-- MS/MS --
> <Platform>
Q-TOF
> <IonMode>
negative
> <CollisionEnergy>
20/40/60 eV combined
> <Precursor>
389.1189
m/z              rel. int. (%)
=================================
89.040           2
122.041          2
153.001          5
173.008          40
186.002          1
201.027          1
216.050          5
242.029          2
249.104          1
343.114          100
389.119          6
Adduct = [M+HCOO]-
Formula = C15H21FN2O4S
Fragments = 343.114 C15H20FN2O4S-; 173.008 C7H6FO2S-; 153.001 C7H5O2S-
Smiles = CC(NC(=O)NC1CCOCC1)c1ccc(S(C)(=O)=O)c(F)c1
